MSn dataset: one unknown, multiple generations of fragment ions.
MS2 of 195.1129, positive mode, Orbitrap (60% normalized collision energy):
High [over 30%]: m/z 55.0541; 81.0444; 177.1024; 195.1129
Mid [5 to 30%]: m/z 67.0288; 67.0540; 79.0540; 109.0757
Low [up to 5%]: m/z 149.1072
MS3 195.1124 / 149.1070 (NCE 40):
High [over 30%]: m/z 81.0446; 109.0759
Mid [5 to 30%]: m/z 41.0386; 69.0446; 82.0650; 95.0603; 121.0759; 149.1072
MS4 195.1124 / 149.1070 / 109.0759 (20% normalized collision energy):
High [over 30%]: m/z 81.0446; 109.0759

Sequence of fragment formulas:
C10H15N2O2+, minus CH2O2 gives C9H13N2+, minus C3H4 gives C6H9N2+
1. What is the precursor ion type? [M+H]+
2. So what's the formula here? C10H14N2O2
3. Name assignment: 3-cyclohexyl-1H-pyrazole-5-carboxylic acid
4. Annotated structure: O=C(O)c1cc(C2CCCCC2)[nH]n1
